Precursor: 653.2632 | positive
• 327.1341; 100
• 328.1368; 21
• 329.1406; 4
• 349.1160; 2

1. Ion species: [2M+H]+
2. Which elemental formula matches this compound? C18H18N2O4
3. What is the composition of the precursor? C36H37N4O8+
4. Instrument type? Bruker timsTOF Pro 2
5. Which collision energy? 20 eV
6. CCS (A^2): 250.9
